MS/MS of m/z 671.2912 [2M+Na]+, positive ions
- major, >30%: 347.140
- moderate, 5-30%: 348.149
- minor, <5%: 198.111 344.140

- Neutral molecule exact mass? 324.1508
- Proposed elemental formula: C16H24N2O3S
- Deduce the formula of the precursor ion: C32H48N4NaO6S2+
- What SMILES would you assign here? CC(C)C(=O)N1CCCN(c2ccccc2S(C)(=O)=O)CC1
- Instrument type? Bruker timsTOF Pro 2
- Which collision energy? 60 eV
- Collision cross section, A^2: 242.1
